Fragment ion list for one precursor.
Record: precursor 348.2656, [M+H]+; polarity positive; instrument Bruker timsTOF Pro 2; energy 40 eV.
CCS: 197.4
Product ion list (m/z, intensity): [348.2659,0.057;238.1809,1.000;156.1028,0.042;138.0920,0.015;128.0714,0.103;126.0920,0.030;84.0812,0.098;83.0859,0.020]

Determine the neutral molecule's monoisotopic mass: 347.2573. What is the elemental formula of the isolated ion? C20H34N3O2+. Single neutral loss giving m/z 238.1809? C6H10N2. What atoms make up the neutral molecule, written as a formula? C20H33N3O2. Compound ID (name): 1-[4-(cyclohexyloxy)piperidin-1-yl]-3-[2-(propan-2-yl)-1H-imidazol-1-yl]propan-1-one. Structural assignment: CC(C)c1nccn1CCC(=O)N1CCC(OC2CCCCC2)CC1.
